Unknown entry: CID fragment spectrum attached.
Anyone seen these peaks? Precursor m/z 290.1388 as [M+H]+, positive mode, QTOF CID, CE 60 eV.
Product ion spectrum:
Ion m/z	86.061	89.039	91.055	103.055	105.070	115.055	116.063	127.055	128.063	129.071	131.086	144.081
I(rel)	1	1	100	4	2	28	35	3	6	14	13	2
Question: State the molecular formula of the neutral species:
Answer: C16H19NO4
Question: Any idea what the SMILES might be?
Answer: Cc1ccccc1C1(C(=O)N2CCOC(C(=O)O)C2)CC1
